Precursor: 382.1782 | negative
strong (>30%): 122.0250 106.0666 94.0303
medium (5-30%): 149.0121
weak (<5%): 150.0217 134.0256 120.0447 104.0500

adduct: [M-H]-
formula: C21H25N3O4
rdbe: 11
smiles: N(C(=O)CN(CC)CC(=O)Nc1ccc2c(c1)OCCO2)c1ccc(C)cc1
instrument: Bruker timsTOF Pro 2
collision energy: 60 eV
ccs: 201.3
